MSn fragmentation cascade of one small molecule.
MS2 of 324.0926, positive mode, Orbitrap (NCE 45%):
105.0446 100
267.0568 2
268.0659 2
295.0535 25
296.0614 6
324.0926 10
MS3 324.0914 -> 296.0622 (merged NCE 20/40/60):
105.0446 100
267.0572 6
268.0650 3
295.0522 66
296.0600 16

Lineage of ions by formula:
C16H14N5OS+ -(C2H4)-> C14H10N5OS+
Question: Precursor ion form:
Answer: [M+H]+
Question: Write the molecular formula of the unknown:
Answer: C16H13N5OS
Question: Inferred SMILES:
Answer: CCOc1ccccc1-c1nn2c(-c3ccncc3)nnc2s1
